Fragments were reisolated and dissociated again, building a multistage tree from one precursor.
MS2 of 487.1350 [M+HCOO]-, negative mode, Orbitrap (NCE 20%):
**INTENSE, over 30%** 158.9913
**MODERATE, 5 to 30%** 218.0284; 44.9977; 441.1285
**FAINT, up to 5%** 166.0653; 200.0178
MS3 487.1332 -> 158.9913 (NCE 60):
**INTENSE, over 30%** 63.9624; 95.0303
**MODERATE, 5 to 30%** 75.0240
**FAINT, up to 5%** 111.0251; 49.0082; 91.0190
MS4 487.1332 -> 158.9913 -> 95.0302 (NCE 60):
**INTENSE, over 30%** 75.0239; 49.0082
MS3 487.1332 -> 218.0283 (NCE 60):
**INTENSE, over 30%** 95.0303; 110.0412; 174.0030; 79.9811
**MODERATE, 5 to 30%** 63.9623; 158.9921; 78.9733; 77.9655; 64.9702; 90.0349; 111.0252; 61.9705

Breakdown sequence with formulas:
C24H24FN2O6S- -(C13H16FNO4)-> C11H8NO2S-
FORMULA	C23H23FN2O4S
SMILES	O=S(=O)(c1ccc(F)cc1)N(CCO)CC(O)Cn1c2ccccc2c2ccccc21
